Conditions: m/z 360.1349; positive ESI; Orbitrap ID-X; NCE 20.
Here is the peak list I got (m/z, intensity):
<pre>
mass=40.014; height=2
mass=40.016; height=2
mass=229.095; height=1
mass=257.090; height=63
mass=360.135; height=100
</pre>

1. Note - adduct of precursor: [M+H]+
2. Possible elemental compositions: C14H23ClN5O2P (-0.5 ppm), C16H20F3N3OS (-0.8 ppm), C18H21ClF3NO (+3.5 ppm), C16H18ClN7O (+4.1 ppm); 42 CHNOPSFCl formulas within 5 ppm
3. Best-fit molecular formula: C16H20F3N3OS
4. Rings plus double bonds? 7
5. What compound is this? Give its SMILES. C(=O)(C1CCCN(c2ncccc2C(F)(F)F)C1)N1CCSCC1
6. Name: 4-{1-[3-(trifluoromethyl)pyridin-2-yl]piperidine-3-carbonyl}thiomorpholine
